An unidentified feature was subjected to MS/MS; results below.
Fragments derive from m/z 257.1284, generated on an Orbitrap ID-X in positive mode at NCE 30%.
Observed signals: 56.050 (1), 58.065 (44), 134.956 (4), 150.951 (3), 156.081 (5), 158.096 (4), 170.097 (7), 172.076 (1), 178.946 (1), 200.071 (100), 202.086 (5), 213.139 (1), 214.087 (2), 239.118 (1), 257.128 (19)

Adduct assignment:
[M+H]+
Neutral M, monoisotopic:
256.1212
Identify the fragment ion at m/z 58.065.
C3H8N+
The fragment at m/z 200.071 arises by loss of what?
C3H7N
Formula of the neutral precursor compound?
C15H16N2O2
Which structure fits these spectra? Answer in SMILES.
CCN1CCc2nc3ccccc3c(C(=O)O)c2C1
